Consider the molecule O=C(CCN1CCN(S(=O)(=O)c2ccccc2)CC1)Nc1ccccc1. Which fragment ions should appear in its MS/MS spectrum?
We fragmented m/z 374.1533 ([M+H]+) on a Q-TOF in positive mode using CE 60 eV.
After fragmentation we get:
msms = {97.076: (100, "C5H9N2+"), 83.060: (23, "C4H7N2+"), 239.085: (20, "C11H15N2O2S+"), 77.038: (15, "C6H5+"), 70.065: (12, "C4H8N+"), 68.050: (11, "C4H6N+"), 82.053: (9, "C4H6N2+"), 96.068: (4, "C5H8N2+"), 141.001: (4, "C6H5O2S+"), 80.049: (2, "C5H6N+")}
